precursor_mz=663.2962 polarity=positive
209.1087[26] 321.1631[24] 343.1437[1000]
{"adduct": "[2M+Na]+", "neutral_mass": "320.1536", "formula": "C17H21FN2O3", "smiles": "O=C(NC1CCN(Cc2ccc(F)cc2)C1=O)C1CCC(O)C1", "name": "(1R,3R)-N-{1-[(4-fluorophenyl)methyl]-2-oxopyrrolidin-3-yl}-3-hydroxycyclopentane-1-carboxamide", "instrument": "Bruker timsTOF Pro 2", "collision_energy": "20/40/60 eV combined", "ccs": "256.6"}
